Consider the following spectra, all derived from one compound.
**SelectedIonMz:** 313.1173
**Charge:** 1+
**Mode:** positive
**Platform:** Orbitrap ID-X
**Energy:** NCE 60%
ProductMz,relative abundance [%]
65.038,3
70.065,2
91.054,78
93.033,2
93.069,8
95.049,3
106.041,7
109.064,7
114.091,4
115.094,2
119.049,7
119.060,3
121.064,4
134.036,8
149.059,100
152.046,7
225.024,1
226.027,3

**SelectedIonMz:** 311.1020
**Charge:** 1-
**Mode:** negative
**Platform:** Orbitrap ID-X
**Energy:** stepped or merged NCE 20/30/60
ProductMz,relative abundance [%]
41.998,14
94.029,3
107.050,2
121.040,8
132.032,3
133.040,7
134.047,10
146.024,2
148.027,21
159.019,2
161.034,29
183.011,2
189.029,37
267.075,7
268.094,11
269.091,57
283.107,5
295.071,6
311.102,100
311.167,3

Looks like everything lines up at 312.1100 from 313.1173 as [M+H]+; 312.1093 from 311.1020 as [M-H]- neutral.
formula: C17H16N2O4
fragments: from the [M-H]- precursor, 269.091 C15H13N2O3-; 189.029 C9H5N2O3-; 161.034 C8H5N2O2-; 148.027 C7H4N2O2-; 41.998 CNO-
smiles: COc1c(C)cccc1C(=O)Nc1ccc2c(c1)NC(=O)CO2
